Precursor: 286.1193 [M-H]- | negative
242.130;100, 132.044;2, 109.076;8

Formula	C15H17N3O3
Precursor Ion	C15H16N3O3-
Smiles	CC(C)n1ccc(C(=O)Nc2ccccc2CC(=O)O)n1
Instrument	Bruker timsTOF Pro 2
Collision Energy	20 eV
Ccs	258.2
